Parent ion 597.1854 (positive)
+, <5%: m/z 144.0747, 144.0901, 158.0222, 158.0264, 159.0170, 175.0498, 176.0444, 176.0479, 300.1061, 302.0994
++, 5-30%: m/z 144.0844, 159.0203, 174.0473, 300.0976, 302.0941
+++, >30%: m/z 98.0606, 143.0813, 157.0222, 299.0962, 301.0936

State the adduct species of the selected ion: [2M+H]+. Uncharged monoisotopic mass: 298.0884. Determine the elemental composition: C14H16ClFN2O2. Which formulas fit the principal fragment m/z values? 143.0813 C6H11N2O2+, 98.0606 C5H8NO+. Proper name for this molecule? (2R)-N-[(1R)-1-(3-chloro-2-fluorophenyl)ethyl]-6-oxopiperidine-2-carboxamide. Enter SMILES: CC(NC(=O)C1CCCC(=O)N1)c1cccc(Cl)c1F. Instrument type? Bruker timsTOF Pro 2. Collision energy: 40 eV. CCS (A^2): 226.4.
